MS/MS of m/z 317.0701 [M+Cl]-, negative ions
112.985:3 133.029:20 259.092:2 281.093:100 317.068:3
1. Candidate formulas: C7H16FN6O3P (+0.5 ppm), C16H14N2O3 (+0.9 ppm), C13H15FN2O4 (-3.1 ppm), C8H18N4O5S (+3.2 ppm); 17 CHNOPSFCl formulas within 5 ppm
2. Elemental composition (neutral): C16H14N2O3
3. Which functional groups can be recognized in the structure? amide, benzene ring
4. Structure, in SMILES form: NC(=O)c1cccc(NC(=O)C2COc3ccccc32)c1
5. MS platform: Orbitrap ID-X
6. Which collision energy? NCE 15
